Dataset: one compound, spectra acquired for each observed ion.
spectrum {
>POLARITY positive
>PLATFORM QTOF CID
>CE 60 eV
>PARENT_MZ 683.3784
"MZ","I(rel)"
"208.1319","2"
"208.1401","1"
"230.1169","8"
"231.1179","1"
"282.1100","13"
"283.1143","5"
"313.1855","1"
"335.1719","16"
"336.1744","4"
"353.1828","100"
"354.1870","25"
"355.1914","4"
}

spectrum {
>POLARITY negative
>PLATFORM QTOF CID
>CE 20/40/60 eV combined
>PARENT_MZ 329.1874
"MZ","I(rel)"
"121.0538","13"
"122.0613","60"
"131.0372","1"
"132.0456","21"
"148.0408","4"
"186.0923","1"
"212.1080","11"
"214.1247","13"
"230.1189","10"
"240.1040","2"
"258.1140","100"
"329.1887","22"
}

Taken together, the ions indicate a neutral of 330.1946 from 683.3784 as [2M+Na]+; 330.1947 from 329.1874 as [M-H]-.
Question: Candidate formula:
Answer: C19H26N2O3
Question: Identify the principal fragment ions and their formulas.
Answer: from the [2M+Na]+ precursor, 353.1828 C19H26N2NaO3+, 282.1100 C15H17NNaO3+, 230.1169 C14H16NO2+
Question: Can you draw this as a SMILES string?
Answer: Cc1ccc(O)c(NC(=O)C2CCCCC2C(=O)N2CCCC2)c1
